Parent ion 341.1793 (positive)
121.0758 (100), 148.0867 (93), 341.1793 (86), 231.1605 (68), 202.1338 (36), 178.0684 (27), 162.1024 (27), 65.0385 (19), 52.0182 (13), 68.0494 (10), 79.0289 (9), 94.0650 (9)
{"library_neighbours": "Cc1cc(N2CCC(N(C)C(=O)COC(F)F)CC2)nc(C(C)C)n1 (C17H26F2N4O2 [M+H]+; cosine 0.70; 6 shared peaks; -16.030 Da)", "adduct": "[M+H]+", "formula": "C19H24N4S", "precursor_ion": "C19H25N4S+", "fragments": "231.1605 C13H19N4+; 202.1338 C12H16N3+; 178.0684 C10H12NS+; 148.0867 C8H10N3+; 121.0758 C7H9N2+", "smiles": "c1cc2c(s1)CCN(C1CCN(c3cc(C4CC4)ncn3)CC1)C2", "instrument": "Orbitrap ID-X, MSn scans merged into one pseudo-MS2", "collision_energy": "NCE 20/40/45/60 merged"}
